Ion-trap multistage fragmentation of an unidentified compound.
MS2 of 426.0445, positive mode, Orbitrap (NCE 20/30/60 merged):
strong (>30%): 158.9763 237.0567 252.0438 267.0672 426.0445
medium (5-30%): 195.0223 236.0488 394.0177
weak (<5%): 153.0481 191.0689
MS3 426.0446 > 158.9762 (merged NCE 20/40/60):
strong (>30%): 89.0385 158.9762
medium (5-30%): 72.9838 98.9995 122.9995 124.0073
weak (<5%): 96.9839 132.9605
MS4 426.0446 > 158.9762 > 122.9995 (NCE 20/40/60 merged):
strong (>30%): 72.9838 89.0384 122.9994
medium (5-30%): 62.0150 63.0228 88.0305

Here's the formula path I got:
C18H18Cl2N3O3S+ -(C11H13N3O3S)-> C7H5Cl2+ -(ClH)-> C7H4Cl+
1. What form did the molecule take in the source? [M+H]+
2. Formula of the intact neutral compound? C18H17Cl2N3O3S
3. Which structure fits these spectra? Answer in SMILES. COCc1cnc2c(c1SCc1ccc(Cl)cc1Cl)c(=O)n(C)c(=O)n2C
